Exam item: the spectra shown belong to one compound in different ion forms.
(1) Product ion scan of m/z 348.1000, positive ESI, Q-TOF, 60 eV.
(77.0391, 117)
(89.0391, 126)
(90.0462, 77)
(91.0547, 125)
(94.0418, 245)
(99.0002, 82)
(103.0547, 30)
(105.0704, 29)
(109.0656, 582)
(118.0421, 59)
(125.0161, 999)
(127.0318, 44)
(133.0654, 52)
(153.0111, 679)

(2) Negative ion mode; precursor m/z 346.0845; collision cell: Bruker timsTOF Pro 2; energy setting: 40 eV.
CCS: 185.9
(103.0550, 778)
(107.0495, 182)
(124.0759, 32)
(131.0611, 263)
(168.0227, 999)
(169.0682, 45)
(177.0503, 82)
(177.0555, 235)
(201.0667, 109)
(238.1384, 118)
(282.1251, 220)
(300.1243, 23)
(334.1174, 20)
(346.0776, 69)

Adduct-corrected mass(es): 347.0927 from 348.1000 as [M+H]+, 347.0918 from 346.0845 as [M-H]-.
formula: C18H18ClNO4
fragments: from the [M-H]- precursor, 177.0555 C10H9O3-, 168.0227 C8H7ClNO-, 107.0495 C7H7O-, 103.0550 C8H7-
smiles: COc1cccc(C(CC(=O)O)NC(=O)c2cccc(C)c2Cl)c1
